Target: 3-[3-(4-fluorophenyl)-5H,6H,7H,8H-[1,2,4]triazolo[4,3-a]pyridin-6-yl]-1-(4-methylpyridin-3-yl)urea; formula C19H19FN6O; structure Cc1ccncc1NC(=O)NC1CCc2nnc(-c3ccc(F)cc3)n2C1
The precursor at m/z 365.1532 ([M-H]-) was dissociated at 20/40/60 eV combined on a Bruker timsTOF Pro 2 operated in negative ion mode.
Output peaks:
Ion m/z,int,ion
107.0632,100,
231.1062,51,C12H12FN4-
365.1572,8,
257.0883,7,
231.1000,7,
Collision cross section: 190.3
